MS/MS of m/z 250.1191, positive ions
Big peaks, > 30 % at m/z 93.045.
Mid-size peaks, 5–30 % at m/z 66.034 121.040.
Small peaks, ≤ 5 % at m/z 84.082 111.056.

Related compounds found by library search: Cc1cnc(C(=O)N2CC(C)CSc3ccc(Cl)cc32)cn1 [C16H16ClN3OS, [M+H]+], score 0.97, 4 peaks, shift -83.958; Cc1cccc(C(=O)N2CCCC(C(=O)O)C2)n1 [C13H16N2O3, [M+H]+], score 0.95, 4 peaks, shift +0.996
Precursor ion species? [M+H]+
Which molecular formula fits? C12H15N3O3
Detected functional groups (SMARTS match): carboxylic acid; amide; piperidine
Please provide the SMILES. O=C(c1cnc(C)cn1)N1CCCC(C(=O)O)C1
MS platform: Bruker timsTOF Pro 2
Which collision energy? 40 eV
Collision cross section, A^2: 152.8
